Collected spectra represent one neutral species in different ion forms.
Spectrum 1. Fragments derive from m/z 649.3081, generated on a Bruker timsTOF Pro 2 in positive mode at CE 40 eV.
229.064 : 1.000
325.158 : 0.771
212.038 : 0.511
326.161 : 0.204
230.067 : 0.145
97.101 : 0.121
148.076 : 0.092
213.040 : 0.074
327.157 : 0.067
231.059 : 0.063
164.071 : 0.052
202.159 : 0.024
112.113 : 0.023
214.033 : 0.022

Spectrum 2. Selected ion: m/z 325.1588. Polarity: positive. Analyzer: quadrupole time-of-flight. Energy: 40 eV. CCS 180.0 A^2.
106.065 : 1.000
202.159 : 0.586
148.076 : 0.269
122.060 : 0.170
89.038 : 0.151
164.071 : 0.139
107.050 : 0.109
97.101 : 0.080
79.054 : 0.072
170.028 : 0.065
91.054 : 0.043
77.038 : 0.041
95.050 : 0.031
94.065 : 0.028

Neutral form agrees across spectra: 324.1504 from 649.3081 as [2M+H]+; 324.1515 from 325.1588 as [M+H]+.
formula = C16H24N2O3S
fragments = from the [M+H]+ precursor, 148.076 C9H10NO+; 106.065 C7H8N+; 97.101 C7H13+; 89.038 C7H5+; 79.054 C6H7+
smiles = CC(=O)NCc1ccc(S(=O)(=O)NCC2CCCCC2)cc1
